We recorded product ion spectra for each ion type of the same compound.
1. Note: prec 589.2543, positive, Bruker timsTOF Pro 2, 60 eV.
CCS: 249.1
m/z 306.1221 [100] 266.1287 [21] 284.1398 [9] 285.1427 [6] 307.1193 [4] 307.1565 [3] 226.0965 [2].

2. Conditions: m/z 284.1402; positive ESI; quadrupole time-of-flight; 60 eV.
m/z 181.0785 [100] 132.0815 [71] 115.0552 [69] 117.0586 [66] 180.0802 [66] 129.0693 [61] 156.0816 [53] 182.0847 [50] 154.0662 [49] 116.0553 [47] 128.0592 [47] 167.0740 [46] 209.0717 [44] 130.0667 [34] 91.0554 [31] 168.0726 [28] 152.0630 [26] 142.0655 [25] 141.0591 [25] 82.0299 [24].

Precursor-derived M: 283.1325 from 589.2543 as [2M+Na]+, 283.1329 from 284.1402 as [M+H]+.
Q: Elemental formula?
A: C16H17N3O2
Q: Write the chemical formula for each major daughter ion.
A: from the [2M+Na]+ precursor, 306.1221 C16H17N3NaO2+; 266.1287 C16H16N3O+
Q: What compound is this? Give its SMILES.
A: COc1cc(C(=O)N2c3ccccc3CC2(C)C)ncn1
Q: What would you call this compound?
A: 1-(6-methoxypyrimidine-4-carbonyl)-2,2-dimethyl-2,3-dihydro-1H-indole
